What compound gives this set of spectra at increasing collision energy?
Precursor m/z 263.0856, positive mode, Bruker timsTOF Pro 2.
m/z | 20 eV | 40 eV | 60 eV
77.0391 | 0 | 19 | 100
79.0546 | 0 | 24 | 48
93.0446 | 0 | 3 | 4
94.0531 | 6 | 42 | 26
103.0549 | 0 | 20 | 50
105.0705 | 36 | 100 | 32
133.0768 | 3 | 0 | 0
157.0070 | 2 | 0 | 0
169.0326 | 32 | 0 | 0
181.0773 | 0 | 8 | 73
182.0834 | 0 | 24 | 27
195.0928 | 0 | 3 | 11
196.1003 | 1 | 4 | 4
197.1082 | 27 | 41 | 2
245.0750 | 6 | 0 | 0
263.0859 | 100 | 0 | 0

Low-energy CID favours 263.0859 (C13H15N2O2S+), whereas high-energy CID favours 77.0391 (C6H5+).
Question: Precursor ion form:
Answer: [M+H]+
Question: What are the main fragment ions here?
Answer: 169.0326 C8H9O2S+, 105.0705 C8H9+, 103.0549 C8H7+, 94.0531 C5H6N2+, 77.0391 C6H5+
Question: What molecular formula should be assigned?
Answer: C13H14N2O2S
Question: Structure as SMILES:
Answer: Cc1ccc(S(=O)(=O)Nc2ccccn2)cc1C
